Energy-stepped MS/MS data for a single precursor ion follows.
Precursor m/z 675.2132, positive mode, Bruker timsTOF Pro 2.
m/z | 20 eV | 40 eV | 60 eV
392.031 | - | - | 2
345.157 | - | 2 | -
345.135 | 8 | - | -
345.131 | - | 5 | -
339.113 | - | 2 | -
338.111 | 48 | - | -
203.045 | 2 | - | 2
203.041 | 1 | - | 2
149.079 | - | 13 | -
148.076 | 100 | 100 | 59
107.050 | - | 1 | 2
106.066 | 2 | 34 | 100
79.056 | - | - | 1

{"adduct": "[2M+H]+", "formula": "C16H14F3N3O2", "smiles": "c1(CNC(=O)c2ccc(C(F)(F)F)cn2)ccc(NC(C)=O)cc1"}
